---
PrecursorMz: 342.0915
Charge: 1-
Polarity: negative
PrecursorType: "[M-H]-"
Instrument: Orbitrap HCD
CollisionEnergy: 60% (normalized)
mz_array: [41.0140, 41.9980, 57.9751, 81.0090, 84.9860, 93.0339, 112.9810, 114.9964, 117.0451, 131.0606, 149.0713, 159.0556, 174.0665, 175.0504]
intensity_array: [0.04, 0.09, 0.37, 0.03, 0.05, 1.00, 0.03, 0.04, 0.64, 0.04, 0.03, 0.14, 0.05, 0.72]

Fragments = 131.0606 C8H7N2-; 117.0451 C7H5N2-; 114.9964 C3H3N2OS-; 93.0339 C6H5O-; 84.9860 C2HN2S-; 57.9751 CNS-; 41.9980 CNO-; 41.0140 CHN2-
Diagnostic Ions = 41.9980 = cyanate
Formula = C17H17N3O3S
Smiles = Cc1ccc(C(=O)NNC(=S)NC(=O)COc2ccccc2)cc1
